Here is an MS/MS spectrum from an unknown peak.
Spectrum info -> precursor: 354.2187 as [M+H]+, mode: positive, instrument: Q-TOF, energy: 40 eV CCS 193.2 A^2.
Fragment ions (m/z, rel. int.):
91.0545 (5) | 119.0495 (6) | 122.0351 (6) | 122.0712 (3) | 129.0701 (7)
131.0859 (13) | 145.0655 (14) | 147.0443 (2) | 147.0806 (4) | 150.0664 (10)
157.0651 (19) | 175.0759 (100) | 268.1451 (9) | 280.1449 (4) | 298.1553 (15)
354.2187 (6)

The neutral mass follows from [M+H]+ as 354.2187 - 1.0073 = 353.2114 Da.
Taking C21H27N3O2 from the 30 candidates at 10 ppm (+3.1 ppm error, RDBE 10).
How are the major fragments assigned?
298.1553 C17H20N3O2+, loss of butene (C4H8)
268.1451 C16H18N3O+, loss of C5H10O
175.0759 C11H11O2+, loss of C10H17N3
157.0651 C11H9O+, loss of C10H19N3O
150.0664 C7H8N3O+, loss of C14H20O
145.0655 C10H9O+, loss of C11H19N3O
131.0859 C10H11+, loss of C11H17N3O2
129.0701 C10H9+, loss of C11H19N3O2
119.0495 C8H7O+, loss of C13H21N3O
Fragmentation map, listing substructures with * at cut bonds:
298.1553 *n1ncc(NC(=O)c2cccc(C3CCOC3)c2)c1C1CC1
175.0759 *C(=O)c1cccc(C2CCOC2)c1
150.0664 *C(=O)Nc1cnn(*)c1C1CC1
145.0655 *c1cccc(C2CCOC2)c1
Result: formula C21H27N3O2, SMILES c1nn(CC(C)C)c(C2CC2)c1NC(=O)c1cccc(C2CCOC2)c1
Record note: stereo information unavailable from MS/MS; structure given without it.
